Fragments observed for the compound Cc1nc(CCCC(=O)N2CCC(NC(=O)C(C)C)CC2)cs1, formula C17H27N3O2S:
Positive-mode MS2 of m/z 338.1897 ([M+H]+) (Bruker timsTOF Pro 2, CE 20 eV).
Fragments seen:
ProductMz | relative abundance %
140.0534 | 2
168.0486 | 100
170.0455 | 5
171.1495 | 5
338.1904 | 95
CCS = 182.9
